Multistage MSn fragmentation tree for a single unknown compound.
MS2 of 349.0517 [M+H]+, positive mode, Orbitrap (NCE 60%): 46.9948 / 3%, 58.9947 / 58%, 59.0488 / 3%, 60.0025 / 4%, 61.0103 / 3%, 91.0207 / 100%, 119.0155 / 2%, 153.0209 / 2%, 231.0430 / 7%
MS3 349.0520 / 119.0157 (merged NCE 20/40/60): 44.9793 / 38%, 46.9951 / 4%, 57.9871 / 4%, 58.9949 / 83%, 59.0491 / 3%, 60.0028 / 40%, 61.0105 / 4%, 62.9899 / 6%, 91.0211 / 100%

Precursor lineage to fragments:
C15H14ClN4O2S+, minus C11H7ClN4 gives C4H7O2S+
Chemical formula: C15H13ClN4O2S. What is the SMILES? COC(=O)C(C)Sc1ccc2nnc(-c3ccc(Cl)cc3)n2n1.
